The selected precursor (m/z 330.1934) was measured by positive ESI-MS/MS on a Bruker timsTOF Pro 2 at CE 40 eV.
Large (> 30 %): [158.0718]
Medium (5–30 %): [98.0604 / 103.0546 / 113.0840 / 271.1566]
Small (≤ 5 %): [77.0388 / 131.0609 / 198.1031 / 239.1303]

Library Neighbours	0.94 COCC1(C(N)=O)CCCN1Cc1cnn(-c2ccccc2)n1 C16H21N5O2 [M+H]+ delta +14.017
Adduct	[M+H]+
Candidate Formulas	C9H25ClFN9O (+2.0 ppm), C16H28ClN3O2 (-2.7 ppm), C17H23N5O2 (+2.9 ppm), C12H24ClN9 (+5.5 ppm), C10H28FN7S2 (+9.0 ppm); 25 CHNOPSFCl formulas within 10 ppm
Formula	C17H23N5O2
Precursor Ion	C17H24N5O2+
Smiles	CNC(=O)C1(COC)CCCN1Cc1cnn(-c2ccccc2)n1
